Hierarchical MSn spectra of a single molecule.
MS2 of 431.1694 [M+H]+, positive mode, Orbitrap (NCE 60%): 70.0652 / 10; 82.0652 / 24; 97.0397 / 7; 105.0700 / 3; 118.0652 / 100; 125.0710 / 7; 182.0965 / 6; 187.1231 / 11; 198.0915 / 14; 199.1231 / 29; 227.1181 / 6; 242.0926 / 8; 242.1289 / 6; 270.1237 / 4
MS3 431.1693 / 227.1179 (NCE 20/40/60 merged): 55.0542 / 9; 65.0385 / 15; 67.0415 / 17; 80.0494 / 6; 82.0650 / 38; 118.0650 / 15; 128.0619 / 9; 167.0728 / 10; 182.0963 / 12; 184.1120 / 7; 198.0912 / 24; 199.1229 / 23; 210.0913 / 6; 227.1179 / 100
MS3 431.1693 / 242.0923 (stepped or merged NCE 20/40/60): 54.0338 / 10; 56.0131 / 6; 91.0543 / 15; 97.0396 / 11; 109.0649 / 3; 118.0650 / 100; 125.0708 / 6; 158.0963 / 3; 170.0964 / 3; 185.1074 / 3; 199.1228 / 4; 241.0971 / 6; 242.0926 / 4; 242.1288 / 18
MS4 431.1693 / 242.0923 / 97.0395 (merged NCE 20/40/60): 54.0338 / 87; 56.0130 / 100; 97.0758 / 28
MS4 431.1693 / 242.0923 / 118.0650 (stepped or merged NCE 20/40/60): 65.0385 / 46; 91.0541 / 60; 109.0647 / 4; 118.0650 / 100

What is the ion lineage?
C22H22F3N4O2+, minus C8H7F3N2O gives C14H15N2O+
C22H22F3N4O2+, minus C9H10F3N gives C13H12N3O2+, minus C9H7NO gives C4H5N2O+
C22H22F3N4O2+, minus C9H10F3N gives C13H12N3O2+, minus C5H4N2O2 gives C8H8N+
Formula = C22H21F3N4O2
Smiles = Cc1cccc(C2=NC3(CCN(C(=O)Nc4ccccc4C(F)(F)F)CC3)NC2=O)c1
